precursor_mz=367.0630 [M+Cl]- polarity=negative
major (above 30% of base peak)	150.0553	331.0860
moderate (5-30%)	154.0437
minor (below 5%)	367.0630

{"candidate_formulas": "C9H19Cl2FN6O2 (+1.6 ppm), C15H16N4O3S (-2.1 ppm), C8H19ClFN6O3P (+2.2 ppm), C17H17ClN2O3 (+2.5 ppm), C15H13F5N2O (-3.6 ppm); 37 CHNOPSFCl formulas within 5 ppm", "formula": "C15H16N4O3S", "fragments": "331.0860 C15H15N4O3S-; 154.0437 C6H8N3S-; 150.0553 C8H8NO2-", "neutral_losses": "ClH (hydrogen chloride) to 331.0860", "smiles": "COC(=O)c1ccc(NC(=O)Nc2c3c(nn2C)CSC3)cc1", "instrument": "Orbitrap ID-X", "collision_energy": "NCE 15%"}
